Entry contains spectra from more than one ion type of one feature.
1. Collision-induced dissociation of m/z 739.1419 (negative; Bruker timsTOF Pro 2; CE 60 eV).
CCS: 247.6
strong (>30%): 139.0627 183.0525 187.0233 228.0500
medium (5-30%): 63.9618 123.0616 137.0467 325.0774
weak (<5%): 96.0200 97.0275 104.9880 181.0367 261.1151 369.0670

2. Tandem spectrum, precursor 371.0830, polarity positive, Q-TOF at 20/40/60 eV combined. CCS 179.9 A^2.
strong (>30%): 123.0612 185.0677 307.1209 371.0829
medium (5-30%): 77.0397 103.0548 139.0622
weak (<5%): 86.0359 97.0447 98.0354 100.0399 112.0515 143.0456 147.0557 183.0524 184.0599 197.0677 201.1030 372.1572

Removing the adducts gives 370.0746 from 739.1419 as [2M-H]-, 370.0757 from 371.0830 as [M+H]+.
Formula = C14H15FN4O5S
Fragments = from the [M+H]+ precursor, 123.0612 C8H8F+, 100.0399 C4H6NO2+, 86.0359 C2H4N3O+
Smiles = Cc1ccc(CS(=O)(=O)N2Cc3n[nH]c(=O)n3CC2C(=O)O)cc1F
